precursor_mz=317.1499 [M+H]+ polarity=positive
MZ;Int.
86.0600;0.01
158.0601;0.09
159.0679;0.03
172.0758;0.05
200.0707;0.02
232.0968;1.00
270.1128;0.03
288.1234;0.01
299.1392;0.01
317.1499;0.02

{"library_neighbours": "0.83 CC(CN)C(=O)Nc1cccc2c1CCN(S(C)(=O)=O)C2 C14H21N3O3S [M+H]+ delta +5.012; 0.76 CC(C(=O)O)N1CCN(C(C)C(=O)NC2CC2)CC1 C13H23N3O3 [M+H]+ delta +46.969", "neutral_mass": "316.1423", "formula": "C17H20N2O4", "name": "methyl 2-{[4-(3-amino-2-methylpropanamido)naphthalen-1-yl]oxy}acetate", "smiles": "COC(=O)COc1ccc(NC(=O)C(C)CN)c2ccccc12", "instrument": "Orbitrap ID-X", "collision_energy": "20% (normalized)"}
